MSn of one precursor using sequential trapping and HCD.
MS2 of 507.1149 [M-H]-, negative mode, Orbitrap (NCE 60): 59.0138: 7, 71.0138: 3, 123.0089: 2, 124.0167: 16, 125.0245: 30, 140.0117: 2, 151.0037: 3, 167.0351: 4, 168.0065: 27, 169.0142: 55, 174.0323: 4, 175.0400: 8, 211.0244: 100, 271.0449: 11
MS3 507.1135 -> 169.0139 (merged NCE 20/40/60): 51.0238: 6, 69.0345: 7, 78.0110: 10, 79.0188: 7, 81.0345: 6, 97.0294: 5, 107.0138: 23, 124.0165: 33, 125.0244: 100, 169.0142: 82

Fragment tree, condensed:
C23H23O13- -(C16H18O8)-> C7H5O5-
FORMULA: C23H24O13
CLASS: Benzoic acids and derivatives
SMILES: O=C(OCC1OC(OC2CCC(=O)c3c(O)ccc(O)c32)C(O)C(O)C1O)c1cc(O)c(O)c(O)c1
